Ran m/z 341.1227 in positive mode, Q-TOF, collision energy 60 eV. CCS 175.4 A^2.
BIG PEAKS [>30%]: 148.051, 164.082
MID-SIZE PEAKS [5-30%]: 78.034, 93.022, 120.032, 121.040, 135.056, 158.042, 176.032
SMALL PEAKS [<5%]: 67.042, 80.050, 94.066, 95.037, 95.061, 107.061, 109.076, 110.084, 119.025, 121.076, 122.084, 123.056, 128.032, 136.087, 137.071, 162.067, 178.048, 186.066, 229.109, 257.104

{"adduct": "[M+H]+", "neutral_mass": "340.1147", "precursor_ion": "C15H16F3N4O2+", "fragments": "164.082 C8H10N3O+; 148.051 C7H6N3O+; 78.034 C5H4N+", "formula": "C15H15F3N4O2", "rdbe": "9", "smiles": "CN(C)c1cncc(NC(=O)c2cccc(OCC(F)(F)F)n2)c1", "name": "N-[5-(dimethylamino)pyridin-3-yl]-6-(2,2,2-trifluoroethoxy)pyridine-2-carboxamide"}
